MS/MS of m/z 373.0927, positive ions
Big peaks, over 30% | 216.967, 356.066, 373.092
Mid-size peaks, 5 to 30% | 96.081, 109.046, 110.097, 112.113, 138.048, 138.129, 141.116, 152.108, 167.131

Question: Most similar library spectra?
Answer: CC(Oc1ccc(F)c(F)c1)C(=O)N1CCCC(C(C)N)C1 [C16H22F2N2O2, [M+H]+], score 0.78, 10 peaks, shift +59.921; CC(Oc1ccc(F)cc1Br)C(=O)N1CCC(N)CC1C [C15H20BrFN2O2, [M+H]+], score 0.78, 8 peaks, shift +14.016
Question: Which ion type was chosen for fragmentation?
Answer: [M+H]+
Question: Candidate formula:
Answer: C16H22BrFN2O2
Question: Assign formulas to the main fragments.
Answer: 356.066 C16H20BrFNO2+, 216.967 C8H7BrFO+, 167.131 C10H17NO+, 138.048 C8H7FO+, 112.113 C7H14N+
Question: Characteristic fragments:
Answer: 109.046 = fluorobenzyl
Question: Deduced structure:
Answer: CC(Oc1ccc(F)cc1Br)C(=O)N1CCCC(C(C)N)C1
Question: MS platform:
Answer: Bruker timsTOF Pro 2
Question: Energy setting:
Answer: 20/40/60 eV combined
Question: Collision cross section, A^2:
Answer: 173.2
